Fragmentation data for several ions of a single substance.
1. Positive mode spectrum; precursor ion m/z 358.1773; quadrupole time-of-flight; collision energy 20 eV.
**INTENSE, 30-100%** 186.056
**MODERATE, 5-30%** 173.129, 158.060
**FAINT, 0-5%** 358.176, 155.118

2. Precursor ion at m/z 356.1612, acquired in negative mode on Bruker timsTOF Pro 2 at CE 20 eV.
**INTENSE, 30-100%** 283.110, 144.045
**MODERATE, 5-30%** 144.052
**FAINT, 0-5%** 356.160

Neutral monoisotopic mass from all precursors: 357.1700 from 358.1773 as [M+H]+, 357.1685 from 356.1612 as [M-H]-.
Formula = C19H23N3O4
Fragments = from the [M+H]+ precursor, 186.056 C11H8NO2+, 173.129 C8H17N2O2+, 158.060 C10H8NO+
Smiles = CNC(=O)CC1(O)CCCN(C(=O)Cn2ccc3ccccc3c2=O)C1
